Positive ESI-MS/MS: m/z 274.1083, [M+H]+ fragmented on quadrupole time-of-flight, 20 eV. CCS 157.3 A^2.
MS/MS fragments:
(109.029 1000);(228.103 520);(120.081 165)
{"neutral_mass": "273.1001", "formula": "C15H15NO4", "smiles": "Cc1ccc(C(=O)NC(Cc2ccccc2)C(=O)O)o1"}
